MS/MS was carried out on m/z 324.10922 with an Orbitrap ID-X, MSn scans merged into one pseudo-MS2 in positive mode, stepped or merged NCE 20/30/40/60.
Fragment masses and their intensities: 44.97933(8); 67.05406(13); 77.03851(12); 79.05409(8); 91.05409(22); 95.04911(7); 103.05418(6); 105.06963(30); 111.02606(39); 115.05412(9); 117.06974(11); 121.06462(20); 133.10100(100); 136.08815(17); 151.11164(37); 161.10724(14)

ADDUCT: [M+H]+
FORMULA: C16H21NO2S2
GROUPS: sulfonamide; benzene ring; thiophene
SMILES: Cc1cc(C)c(C)c(S(=O)(=O)NCCc2ccsc2)c1C
